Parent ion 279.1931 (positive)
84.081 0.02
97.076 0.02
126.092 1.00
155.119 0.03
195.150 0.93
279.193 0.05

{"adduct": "[M+H]+", "formula": "C13H22N6O", "smiles": "CC(=O)N(CC1CCCN1Cc1nnnn1C)C1CC1", "instrument": "Bruker timsTOF Pro 2", "collision_energy": "20 eV", "ccs": "159.7"}
